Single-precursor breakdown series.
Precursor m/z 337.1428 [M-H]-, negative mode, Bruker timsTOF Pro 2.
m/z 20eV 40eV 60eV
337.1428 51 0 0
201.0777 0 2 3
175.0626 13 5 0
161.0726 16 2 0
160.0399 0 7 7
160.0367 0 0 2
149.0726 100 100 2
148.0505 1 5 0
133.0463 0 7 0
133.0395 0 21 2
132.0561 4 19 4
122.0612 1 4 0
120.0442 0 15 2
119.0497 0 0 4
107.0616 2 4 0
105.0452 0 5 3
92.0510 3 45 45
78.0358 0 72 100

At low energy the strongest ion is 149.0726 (C8H9N2O-), but at high energy 78.0358 (C5H4N-) outgrows it.
FRAGMENTS: 175.0626 C8H7N4O-, 161.0726 C9H9N2O-, 149.0726 C8H9N2O-, 133.0395 C7H5N2O-, 132.0561 C7H6N3-, 120.0442 C7H6NO-, 92.0510 C6H6N-, 78.0358 C5H4N-
FORMULA: C17H18N6O2
SMILES: Cc1noc(-c2cccnc2NCCC(=O)NCc2ccncc2)n1
